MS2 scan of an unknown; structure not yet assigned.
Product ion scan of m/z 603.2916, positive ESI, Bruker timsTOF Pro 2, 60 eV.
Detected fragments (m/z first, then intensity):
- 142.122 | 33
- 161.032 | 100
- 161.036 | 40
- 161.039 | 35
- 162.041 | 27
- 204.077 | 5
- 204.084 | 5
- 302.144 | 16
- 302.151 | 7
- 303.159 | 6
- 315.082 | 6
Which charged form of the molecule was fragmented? [2M+H]+
Molecular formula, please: C16H19N3O3
Canonical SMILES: O=C(c1cc(-c2ccoc2)n[nH]1)N1CCOCC1C1CCC1
